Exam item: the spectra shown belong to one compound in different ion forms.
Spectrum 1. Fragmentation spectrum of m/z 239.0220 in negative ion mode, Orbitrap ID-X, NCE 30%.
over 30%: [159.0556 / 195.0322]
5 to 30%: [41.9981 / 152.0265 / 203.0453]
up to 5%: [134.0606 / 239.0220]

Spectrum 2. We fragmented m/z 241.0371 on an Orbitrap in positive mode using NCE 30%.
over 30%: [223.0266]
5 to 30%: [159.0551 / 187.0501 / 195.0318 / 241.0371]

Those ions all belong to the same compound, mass 240.0293 from 239.0220 as [M-H]-; 240.0298 from 241.0371 as [M+H]+.
Give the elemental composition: C10H9ClN2O3
Which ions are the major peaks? from the [M+H]+ precursor, 223.0266 C10H8ClN2O2+, 195.0318 C9H8ClN2O+, 187.0501 C10H7N2O2+, 159.0551 C9H7N2O+
Title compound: 4-chloro-3-(2-oxoimidazolidin-1-yl)benzoic acid
Give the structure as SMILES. O=C(O)c1ccc(Cl)c(N2CCNC2=O)c1
